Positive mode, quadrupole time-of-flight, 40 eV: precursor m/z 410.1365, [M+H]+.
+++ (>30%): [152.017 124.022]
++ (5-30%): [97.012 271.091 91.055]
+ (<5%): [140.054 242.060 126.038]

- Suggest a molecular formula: C22H23N3OS2
- Can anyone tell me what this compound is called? 4-cyclopropyl-N-(2-phenyl-2-{4H,5H,6H,7H-thieno[3,2-c]pyridin-5-yl}ethyl)-1,3-thiazole-5-carboxamide
- Which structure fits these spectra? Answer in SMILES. O=C(NCC(c1ccccc1)N1CCc2sccc2C1)c1scnc1C1CC1
